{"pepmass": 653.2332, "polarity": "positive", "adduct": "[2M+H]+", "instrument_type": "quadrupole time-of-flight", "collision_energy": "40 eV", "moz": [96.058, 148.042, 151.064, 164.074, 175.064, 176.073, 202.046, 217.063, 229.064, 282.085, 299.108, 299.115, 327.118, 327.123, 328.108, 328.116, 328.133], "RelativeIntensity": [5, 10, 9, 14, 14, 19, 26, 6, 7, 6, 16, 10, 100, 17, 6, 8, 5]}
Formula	C15H14N6O3
Smiles	Cn1cc(NC(=O)c2cn(-c3ccc4c(c3)OCCO4)nn2)cn1
